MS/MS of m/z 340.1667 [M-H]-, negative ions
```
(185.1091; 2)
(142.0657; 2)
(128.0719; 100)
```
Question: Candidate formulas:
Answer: C19H23N3O3 (+0.1 ppm), C16H24FN3O4 (-3.2 ppm), C16H30ClF2NS (-4.6 ppm), C13H25F2N3O5 (-6.6 ppm); 42 CHNOPSFCl formulas within 10 ppm
Question: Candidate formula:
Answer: C19H23N3O3
Question: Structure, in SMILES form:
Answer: Cc1nn(-c2ccccc2)c(C)c1CC(=O)N1CCC(C)(C(=O)O)C1
Question: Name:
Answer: 1-[2-(3,5-dimethyl-1-phenyl-1H-pyrazol-4-yl)acetyl]-3-methylpyrrolidine-3-carboxylic acid
Question: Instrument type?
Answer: Bruker timsTOF Pro 2
Question: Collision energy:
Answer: 40 eV
Question: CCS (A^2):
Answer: 193.1
